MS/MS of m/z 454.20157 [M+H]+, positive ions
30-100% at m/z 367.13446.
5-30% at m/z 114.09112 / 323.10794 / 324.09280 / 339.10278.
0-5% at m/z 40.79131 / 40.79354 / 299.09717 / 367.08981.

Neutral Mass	453.1947
Candidate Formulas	C21H29ClFN5O3 (0.0 ppm), C22H27N7O2S (-0.9 ppm), C15H32F4N5O2PS (-1.7 ppm), C22H24F5N5 (-2.0 ppm), C19H33FNO8P (+3.3 ppm); 87 CHNOPSFCl formulas within 5 ppm
Formula	C22H27N7O2S
Precursor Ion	C22H28N7O2S+
Fragments	367.13446 C18H19N6OS+, 339.10278 C16H15N6OS+, 324.09280 C16H14N5OS+, 323.10794 C16H15N6S+, 114.09112 C6H12NO+
Smiles	Cn1nccc1Nc1nccc(-c2cc3c(s2)C(C)(C)N(CCN2CCOCC2)C3=O)n1
Instrument	Orbitrap ID-X
Collision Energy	45% (normalized)
